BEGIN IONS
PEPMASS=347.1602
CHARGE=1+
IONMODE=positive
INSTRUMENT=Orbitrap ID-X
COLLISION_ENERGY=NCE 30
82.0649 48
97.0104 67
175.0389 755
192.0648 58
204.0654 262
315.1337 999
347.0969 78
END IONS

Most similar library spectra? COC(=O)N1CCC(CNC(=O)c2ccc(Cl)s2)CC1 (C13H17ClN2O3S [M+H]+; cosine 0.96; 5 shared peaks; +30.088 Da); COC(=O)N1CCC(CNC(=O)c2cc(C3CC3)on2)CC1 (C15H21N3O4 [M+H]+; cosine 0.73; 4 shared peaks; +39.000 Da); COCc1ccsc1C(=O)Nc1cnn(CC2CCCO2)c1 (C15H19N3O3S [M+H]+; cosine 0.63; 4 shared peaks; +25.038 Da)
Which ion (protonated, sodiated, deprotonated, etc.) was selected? [M+H]+
Which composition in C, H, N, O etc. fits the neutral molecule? C18H22N2O5
Which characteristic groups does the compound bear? amide; methoxy; carbamate; benzene ring; piperidine; furan
Structure, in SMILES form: COC(=O)N1CCC(CNC(=O)c2cc3cccc(OC)c3o2)CC1
